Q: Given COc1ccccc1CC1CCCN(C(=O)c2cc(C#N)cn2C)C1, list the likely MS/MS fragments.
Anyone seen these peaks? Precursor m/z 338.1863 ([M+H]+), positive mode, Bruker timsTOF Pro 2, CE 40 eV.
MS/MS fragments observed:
m/z 78.035 = 39 [C5H4N+], 91.055 = 84 [C7H7+], 105.045 = 90 [C6H5N2+], 121.065 = 107 [C8H9O+], 133.040 = 1000 [C7H5N2O+], 147.081 = 23 [C10H11O+].
Ion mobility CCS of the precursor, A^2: 184.0
